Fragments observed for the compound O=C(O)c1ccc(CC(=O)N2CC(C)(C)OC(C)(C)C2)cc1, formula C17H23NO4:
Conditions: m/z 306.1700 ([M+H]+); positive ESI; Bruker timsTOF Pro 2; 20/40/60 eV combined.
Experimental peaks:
large | 107.0496, 126.1281, 135.0445, 306.1705
medium | 70.0656, 77.0384, 144.1390, 288.1596
small | 69.0700, 79.0542, 109.1018
